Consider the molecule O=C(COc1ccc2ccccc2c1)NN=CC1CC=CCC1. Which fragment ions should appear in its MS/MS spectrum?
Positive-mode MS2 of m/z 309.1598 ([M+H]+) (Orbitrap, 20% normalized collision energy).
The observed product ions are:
# TALL
80.049 [C5H6N+],108.080 [C7H10N+],125.107 [C7H13N2+],145.064 [C10H9O+],165.102 [C9H13N2O+],291.149 [C19H19N2O+]
